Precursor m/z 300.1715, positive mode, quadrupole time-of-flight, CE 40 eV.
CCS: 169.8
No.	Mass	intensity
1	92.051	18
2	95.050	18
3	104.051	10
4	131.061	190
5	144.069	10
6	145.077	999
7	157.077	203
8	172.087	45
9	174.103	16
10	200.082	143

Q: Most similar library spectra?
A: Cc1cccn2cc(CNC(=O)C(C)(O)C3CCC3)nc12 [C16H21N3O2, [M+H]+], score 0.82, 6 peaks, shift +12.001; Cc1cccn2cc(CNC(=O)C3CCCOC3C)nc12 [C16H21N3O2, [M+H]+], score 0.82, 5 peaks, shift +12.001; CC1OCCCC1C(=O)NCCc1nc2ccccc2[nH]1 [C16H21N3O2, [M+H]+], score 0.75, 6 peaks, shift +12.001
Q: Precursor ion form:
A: [M+H]+
Q: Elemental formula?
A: C17H21N3O2
Q: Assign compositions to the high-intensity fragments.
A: 200.082 C11H10N3O+; 172.087 C10H10N3+; 157.077 C10H9N2+; 145.077 C9H9N2+; 131.061 C8H7N2+
Q: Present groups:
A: amide, methoxy, benzene ring, imidazole
Q: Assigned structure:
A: COC1(CC(=O)N2CC(c3nc4ccccc4[nH]3)C2)CCC1
